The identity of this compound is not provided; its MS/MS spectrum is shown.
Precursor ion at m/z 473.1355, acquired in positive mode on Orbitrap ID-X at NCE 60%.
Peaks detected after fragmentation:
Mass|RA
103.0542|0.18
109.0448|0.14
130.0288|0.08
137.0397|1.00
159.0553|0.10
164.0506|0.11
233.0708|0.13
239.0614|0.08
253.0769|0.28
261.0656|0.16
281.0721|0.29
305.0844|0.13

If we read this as [M+H]+, the neutral should be 473.1355 - 1.0073 = 472.1282 Da.
Taking C22H16F4N6O2 from the 197 candidates at 5 ppm (+2.4 ppm error, RDBE 16).
Main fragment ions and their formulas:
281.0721 C16H10FN2O2+, loss of C6H7F3N4
261.0656 C16H9N2O2+, loss of C6H8F4N4
253.0769 C15H10FN2O+, loss of C7H7F3N4O
233.0708 C15H9N2O+, loss of C7H8F4N4O
164.0506 C9H7FNO+, loss of C13H10F3N5O
159.0553 C9H7N2O+, loss of C13H10F4N4O
137.0397 C8H6FO+, loss of C14H11F3N6O
130.0288 C8H4NO+, loss of C14H13F4N5O
109.0448 C7H6F+, loss of C15H11F3N6O2; fluorobenzyl
Verdict: Fluzoparib, formula C22H16F4N6O2, SMILES O=C(c1cc(Cc2n[nH]c(=O)c3ccccc23)ccc1F)N1CCn2nc(C(F)(F)F)nc2C1.
